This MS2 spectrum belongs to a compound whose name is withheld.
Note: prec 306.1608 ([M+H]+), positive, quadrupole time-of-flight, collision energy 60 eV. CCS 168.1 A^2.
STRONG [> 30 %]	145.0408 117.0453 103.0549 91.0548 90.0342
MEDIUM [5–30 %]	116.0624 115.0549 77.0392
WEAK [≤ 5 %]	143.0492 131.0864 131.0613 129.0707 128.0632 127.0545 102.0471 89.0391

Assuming [M+H]+, what neutral mass results? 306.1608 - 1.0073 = 305.1535 Da.
With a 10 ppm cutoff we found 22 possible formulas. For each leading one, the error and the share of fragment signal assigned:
C16H20FN3O2 -1.4 ppm, 100%
C19H19N3O +2.3 ppm, 100%
C12H16FN9 +7.4 ppm, 79%
C16H23N3OS -8.7 ppm, 100%
Tie-break: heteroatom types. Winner C19H19N3O (+2.3 ppm, RDBE 12); runner-up C16H20FN3O2 needs more element kinds.
Here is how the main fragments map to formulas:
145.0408 C8H5N2O+, loss of C11H15N
117.0453 C7H5N2+, loss of C12H15NO
103.0549 C8H7+, loss of C11H13N3O
91.0548 C7H7+, loss of C12H13N3O
90.0342 C6H4N+, loss of C13H16N2O
Our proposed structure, CN(CC1(c2ccccc2)CC1)C(=O)c1cccc2cn[nH]c12, matches the formula C19H19N3O.
